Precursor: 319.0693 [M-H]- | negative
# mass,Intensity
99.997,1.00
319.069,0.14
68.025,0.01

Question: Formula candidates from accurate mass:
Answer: C14H16N4OS2 (+0.1 ppm), C8H15F3N4O4S (-0.1 ppm), C14H8N8O2 (-1.4 ppm), C12H17ClN2O6 (-2.9 ppm); 42 CHNOPSFCl formulas within 5 ppm
Question: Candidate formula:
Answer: C14H16N4OS2
Question: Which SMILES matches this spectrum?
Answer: n1cnn2c(O)c(C(c3ccsc3)N3CCCCC3)sc12
Question: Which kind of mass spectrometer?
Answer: Orbitrap ID-X
Question: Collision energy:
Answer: NCE 30
